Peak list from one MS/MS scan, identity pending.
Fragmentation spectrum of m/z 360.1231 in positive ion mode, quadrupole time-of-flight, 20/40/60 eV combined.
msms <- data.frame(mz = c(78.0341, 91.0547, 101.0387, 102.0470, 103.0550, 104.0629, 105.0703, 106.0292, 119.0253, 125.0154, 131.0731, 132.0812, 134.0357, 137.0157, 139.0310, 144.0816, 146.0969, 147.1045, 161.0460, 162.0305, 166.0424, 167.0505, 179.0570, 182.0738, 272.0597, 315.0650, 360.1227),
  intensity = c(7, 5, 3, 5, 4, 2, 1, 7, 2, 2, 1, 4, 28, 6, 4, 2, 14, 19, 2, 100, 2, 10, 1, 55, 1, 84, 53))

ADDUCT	[M+H]+
FORMULA	C17H18ClN5O2
GROUPS	amide; tertiary amine; benzene ring; pyridine; aryl chloride
NAME	N-[1-(4-chlorophenyl)-2-(dimethylamino)ethyl]-3-oxo-2H,3H-[1,2,4]triazolo[4,3-a]pyridine-6-carboxamide
SMILES	CN(C)CC(NC(=O)c1ccc2n[nH]c(=O)n2c1)c1ccc(Cl)cc1
